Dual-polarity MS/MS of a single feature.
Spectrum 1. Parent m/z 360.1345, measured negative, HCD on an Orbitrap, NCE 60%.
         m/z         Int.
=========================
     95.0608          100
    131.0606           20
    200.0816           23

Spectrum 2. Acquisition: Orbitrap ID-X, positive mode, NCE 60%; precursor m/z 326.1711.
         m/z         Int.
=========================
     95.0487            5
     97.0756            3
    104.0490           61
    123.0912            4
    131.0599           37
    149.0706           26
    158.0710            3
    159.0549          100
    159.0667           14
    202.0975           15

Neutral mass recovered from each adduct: 325.1651 from 360.1345 as [M+Cl]-; 325.1638 from 326.1711 as [M+H]+.
Formula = C16H19N7O
Fragments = from the [M+Cl]- precursor, 95.0608 C5H7N2-
Smiles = Cc1cc(C)n(CCNC(=O)c2ccc(C)c(-n3cnnn3)c2)n1
Name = EiM08-40251
